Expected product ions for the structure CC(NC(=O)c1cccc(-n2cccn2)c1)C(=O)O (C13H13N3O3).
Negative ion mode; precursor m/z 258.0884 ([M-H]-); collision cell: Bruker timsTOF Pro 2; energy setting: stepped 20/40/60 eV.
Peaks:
high [30-100%]: m/z 143.062 [C9H7N2-] 214.098 [C12H12N3O-] 258.088 [C13H12N3O3-]
mid [5-30%]: m/z 67.030 [C3H3N2-] 187.089
low [0-5%]: m/z 116.051 [C8H6N-]
CCS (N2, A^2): 166.0
